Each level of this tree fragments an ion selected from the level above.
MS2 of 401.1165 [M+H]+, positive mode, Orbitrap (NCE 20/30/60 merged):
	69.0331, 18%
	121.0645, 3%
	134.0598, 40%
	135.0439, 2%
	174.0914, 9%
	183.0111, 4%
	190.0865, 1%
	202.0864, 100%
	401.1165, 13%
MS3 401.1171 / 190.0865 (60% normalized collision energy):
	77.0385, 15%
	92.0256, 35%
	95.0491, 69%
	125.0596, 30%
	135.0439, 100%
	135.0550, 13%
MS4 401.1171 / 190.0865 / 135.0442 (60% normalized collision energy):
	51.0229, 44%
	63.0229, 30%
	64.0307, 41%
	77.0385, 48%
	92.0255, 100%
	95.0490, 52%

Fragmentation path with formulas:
C20H21N2O5S+, minus C9H9NO3S gives C11H12NO2+, minus C3H5N gives C8H7O2+
1. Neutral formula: C20H20N2O5S
2. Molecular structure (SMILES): COc1ccc(-c2nc(CCNC(=O)c3cccc(S(C)(=O)=O)c3)co2)cc1
